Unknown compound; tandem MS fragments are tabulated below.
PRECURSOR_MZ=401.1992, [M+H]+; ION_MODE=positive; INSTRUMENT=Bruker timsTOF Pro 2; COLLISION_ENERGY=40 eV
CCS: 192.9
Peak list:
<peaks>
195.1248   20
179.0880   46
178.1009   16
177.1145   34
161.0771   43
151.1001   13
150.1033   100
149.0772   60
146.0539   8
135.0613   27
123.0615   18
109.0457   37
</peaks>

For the [M+H]+ case the neutral comes to 401.1992 - 1.0073 = 400.1919 Da.
Elemental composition C21H25FN4O3 (+2.1 ppm, RDBE 11), picked from 97 formulas within 10 ppm.
Product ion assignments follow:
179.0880 C11H12FO+, loss of C10H14N4O2
178.1009 C11H13FN+, loss of C10H13N3O3
161.0771 C11H10F+, loss of C10H16N4O3
149.0772 C10H10F+, loss of C11H16N4O3
135.0613 C9H8F+, loss of C12H18N4O3
123.0615 C8H8F+, loss of C13H18N4O3
109.0457 C7H6F+, loss of C14H20N4O3; fluorobenzyl
Suggested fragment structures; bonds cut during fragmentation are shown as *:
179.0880 *C1(c2cccc(F)c2)CCOCC1
Record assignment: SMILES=Cn1ccc(N2CCCC(NC(=O)C3(c4cccc(F)c4)CCOCC3)C2=O)n1; formula=C21H25FN4O3
